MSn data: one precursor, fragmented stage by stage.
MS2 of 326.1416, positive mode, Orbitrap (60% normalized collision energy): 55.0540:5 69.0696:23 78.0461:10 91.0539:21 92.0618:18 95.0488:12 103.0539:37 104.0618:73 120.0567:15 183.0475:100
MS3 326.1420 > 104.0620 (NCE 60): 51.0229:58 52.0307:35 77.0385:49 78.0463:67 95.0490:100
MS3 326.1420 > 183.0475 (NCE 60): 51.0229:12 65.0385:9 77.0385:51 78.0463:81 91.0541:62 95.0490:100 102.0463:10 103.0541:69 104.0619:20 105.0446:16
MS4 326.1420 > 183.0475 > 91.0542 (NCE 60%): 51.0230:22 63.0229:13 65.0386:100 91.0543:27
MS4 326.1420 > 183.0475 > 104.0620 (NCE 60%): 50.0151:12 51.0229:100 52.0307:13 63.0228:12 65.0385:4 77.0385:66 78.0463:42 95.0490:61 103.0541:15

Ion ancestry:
C16H24NO4S+ -(C8H16NO4S)-> C8H8+
C16H24NO4S+ -(C7H13NO2)-> C9H11O2S+ -(C2H4O2S)-> C7H7+
C16H24NO4S+ -(C7H13NO2)-> C9H11O2S+ -(CH3O2S)-> C8H8+
Which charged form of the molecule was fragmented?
[M+H]+
Which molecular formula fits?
C16H23NO4S
Elucidated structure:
Cc1ccc(CNC(=O)C2(C(C)C)COC2)cc1S(C)(=O)=O
